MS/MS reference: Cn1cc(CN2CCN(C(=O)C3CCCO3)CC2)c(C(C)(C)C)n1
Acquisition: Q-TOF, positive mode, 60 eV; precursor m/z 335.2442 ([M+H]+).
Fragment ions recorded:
above 30% of base peak	97.0766 [C5H9N2+] 109.0767 [C6H9N2+] 151.1240 [C9H15N2+]
5-30%	95.0611 [C5H7N2+] 123.0925 [C7H11N2+] 136.1002 [C8H12N2+]
below 5%	121.0769 [C7H9N2+] 135.0929 [C8H11N2+]
CCS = 188.0
